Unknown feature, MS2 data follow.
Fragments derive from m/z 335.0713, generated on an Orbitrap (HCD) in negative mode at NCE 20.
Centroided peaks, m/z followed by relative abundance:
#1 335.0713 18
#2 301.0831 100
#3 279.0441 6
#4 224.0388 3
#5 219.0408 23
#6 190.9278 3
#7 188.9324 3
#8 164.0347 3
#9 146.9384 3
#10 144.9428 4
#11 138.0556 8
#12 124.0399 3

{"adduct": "[M-H]-", "precursor_ion": "C15H15N2O5S-", "formula": "C15H16N2O5S", "rdbe": "9", "smiles": "CC1SC(C)C(=O)N(CC(=O)Nc2ccc3c(c2)OCO3)C1=O"}
